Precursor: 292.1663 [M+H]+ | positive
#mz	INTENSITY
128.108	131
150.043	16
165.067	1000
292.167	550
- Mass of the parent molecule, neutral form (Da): 291.1583
- Empirical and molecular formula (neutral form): C15H21N3O3
- Annotate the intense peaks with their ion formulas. 165.067 C8H9N2O2+; 128.108 C7H14NO+
- Rings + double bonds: 7
- Structure, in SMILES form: COc1ncc(C)cc1NC(=O)N1CCOC2CCCC21
- Instrument: Bruker timsTOF Pro 2
- Collision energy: 20 eV
- Collision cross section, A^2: 173.9
